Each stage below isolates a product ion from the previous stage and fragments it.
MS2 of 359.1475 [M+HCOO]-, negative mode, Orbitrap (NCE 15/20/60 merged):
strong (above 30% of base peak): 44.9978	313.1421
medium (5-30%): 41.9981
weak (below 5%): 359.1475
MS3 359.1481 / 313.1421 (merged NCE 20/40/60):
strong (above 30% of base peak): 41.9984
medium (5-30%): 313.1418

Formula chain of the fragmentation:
C16H19N6O4-, minus CH2O2 gives C15H17N6O2-
{"formula": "C15H18N6O2", "smiles": "NC(=O)c1ccc(C(=O)N2CCCC(Cn3ccnn3)C2)nc1"}
